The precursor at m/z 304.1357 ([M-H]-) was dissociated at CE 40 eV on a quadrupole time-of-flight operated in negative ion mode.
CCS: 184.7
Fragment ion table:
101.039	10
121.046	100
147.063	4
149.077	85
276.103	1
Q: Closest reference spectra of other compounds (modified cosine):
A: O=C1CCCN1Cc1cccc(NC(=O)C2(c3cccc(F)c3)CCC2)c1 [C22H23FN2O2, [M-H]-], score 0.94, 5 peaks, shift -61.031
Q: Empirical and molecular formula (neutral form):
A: C17H20FNO3
Q: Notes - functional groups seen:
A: carboxylic acid; amide; benzene ring; pyrrolidine; aryl fluoride
Q: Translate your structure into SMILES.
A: CC1(C(=O)O)CCN(C(=O)C2(c3cccc(F)c3)CCC2)C1
